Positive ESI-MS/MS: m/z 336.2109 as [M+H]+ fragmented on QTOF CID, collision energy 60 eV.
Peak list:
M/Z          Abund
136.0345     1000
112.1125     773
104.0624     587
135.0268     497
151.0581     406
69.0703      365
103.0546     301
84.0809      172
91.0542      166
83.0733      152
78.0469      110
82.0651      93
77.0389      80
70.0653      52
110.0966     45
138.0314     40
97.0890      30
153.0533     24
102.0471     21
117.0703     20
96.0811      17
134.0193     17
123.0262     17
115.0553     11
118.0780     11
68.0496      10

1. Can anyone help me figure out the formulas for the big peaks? 151.0581 C9H11S+; 136.0345 C8H8S+; 135.0268 C8H7S+; 112.1125 C7H14N+; 104.0624 C8H8+; 103.0546 C8H7+; 84.0809 C5H10N+; 69.0703 C5H9+
2. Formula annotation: C18H29N3OS
3. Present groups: tertiary amine, urea, thioether, benzene ring, piperidine
4. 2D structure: CSc1ccc(C(C)NC(=O)N(C)C2CCN(C)CC2C)cc1
